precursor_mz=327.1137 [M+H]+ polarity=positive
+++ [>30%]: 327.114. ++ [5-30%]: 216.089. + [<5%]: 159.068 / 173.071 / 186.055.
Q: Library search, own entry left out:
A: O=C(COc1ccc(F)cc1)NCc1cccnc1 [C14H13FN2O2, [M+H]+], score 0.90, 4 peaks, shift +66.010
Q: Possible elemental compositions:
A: C10H16F6N2O3 (-0.3 ppm), C18H15FN2O3 (-0.8 ppm), C10H19FN4O5S (+1.2 ppm), C13H18N4O4S (+4.7 ppm); 33 CHNOPSFCl formulas within 5 ppm
Q: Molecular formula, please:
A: C18H15FN2O3
Q: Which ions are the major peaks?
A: 216.089 C12H12N2O2+, 173.071 C10H9N2O+
Q: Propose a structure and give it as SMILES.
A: O=C(COc1ccc(F)cc1)NCc1ccnc(-c2ccco2)c1
Q: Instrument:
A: Orbitrap ID-X
Q: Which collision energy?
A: NCE 20%
